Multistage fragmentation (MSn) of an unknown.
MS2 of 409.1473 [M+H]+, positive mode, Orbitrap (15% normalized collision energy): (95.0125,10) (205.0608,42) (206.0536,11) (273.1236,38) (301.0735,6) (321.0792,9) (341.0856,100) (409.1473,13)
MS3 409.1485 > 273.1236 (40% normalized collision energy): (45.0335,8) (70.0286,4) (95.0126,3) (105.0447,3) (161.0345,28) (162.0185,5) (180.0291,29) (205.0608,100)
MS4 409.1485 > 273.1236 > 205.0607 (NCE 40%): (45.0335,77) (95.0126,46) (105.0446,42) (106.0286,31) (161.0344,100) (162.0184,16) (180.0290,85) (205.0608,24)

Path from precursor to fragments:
C19H20F3N4O3+ -(C4H3F3N2)-> C15H17N2O3+ -(C5H8)-> C10H9N2O3+
formula	C19H19F3N4O3
smiles	O=C(c1cc(-c2ccco2)on1)N(CCn1ccc(C(F)(F)F)n1)C1CCCC1
